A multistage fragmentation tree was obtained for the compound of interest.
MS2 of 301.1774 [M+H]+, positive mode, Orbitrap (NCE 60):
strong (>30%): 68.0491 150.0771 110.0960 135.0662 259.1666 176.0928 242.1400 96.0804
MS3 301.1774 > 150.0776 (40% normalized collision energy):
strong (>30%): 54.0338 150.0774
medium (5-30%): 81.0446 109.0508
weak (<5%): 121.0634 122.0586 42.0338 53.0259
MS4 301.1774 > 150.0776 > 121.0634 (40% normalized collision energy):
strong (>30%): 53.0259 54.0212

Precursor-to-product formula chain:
C15H21N6O+ -(C9H13NO)-> C6H8N5+ -(HN2)-> C6H7N3+
1. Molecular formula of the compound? C15H20N6O
2. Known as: 1-(2-methyl-1-{3-methyl-[1,2,4]triazolo[4,3-b]pyridazin-6-yl}-octahydropyrrolo[2,3-c]pyrrol-5-yl)ethan-1-one
3. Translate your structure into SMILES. CC(=O)N1CC2CC(C)N(c3ccc4nnc(C)n4n3)C2C1
